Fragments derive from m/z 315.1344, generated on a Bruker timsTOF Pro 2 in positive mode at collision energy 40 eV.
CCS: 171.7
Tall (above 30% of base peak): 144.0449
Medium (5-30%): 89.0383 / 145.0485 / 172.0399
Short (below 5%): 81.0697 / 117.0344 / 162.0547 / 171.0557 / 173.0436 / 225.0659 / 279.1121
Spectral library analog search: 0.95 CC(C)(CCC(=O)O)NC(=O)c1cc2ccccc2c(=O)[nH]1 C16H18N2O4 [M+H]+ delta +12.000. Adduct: [M+H]+. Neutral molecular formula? C17H18N2O4. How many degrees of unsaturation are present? 10. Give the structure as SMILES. O=C(NC1CCCC(C(=O)O)C1)c1cc2ccccc2c(=O)[nH]1.
